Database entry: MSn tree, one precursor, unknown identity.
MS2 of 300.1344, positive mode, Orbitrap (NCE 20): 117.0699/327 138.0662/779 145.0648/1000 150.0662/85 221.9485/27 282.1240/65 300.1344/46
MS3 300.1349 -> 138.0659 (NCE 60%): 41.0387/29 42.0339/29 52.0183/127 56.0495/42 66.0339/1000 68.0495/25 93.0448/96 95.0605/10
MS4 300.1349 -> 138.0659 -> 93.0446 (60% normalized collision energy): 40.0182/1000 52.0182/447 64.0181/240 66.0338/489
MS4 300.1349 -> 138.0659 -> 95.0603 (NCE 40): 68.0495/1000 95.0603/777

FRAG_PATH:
C16H18N3O3+ -(C10H10O2)-> C6H8N3O+ -(CH3NO)-> C5H5N2+
C16H18N3O3+ -(C10H10O2)-> C6H8N3O+ -(CHNO)-> C5H7N2+
1. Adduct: [M+H]+
2. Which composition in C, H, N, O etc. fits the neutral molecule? C16H17N3O3
3. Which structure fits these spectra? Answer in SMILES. Cc1cc(C(=O)NCC(Cc2ccccc2)C(=O)O)ncn1
